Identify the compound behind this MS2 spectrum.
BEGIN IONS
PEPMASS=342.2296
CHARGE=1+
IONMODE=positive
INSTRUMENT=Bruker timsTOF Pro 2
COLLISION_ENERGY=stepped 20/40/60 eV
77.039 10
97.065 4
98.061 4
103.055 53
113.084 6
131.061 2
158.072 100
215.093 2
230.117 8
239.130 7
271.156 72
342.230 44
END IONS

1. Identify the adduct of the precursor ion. [M+H]+
2. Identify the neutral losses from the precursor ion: C4H9N (pyrrolidine) to 271.156
3. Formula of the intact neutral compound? C19H27N5O
4. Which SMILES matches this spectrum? COC1CC(CN2CCCC2)N(Cc2cnn(-c3ccccc3)n2)C1
